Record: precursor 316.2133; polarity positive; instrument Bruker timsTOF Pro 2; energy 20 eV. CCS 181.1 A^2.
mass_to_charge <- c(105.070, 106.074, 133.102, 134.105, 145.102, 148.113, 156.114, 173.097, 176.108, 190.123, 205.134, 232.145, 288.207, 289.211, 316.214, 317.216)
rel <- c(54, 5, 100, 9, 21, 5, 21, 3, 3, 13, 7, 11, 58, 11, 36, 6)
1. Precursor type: [M+H]+
2. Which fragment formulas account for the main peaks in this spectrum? 190.123 C12H16NO+, 173.097 C12H13O+, 148.113 C10H14N+, 133.102 C10H13+, 105.070 C8H9+
3. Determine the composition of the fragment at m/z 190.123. C12H16NO+
4. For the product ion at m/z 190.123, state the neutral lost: C5H10N4
5. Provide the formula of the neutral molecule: C17H25N5O
6. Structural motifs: amide, benzene ring
7. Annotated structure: Cc1ccccc1CC(C)NC(=O)Cn1nnnc1C(C)(C)C
